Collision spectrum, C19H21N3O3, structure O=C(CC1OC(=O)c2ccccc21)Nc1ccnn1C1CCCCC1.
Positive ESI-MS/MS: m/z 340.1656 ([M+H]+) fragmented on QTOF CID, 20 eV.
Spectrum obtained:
big peaks [over 30%]: 258.088 [C13H12N3O3+] | mid-size peaks [5 to 30%]: 84.056 [C3H6N3+],240.077 [C13H10N3O2+],340.166 [C19H22N3O3+]
CCS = 178.2
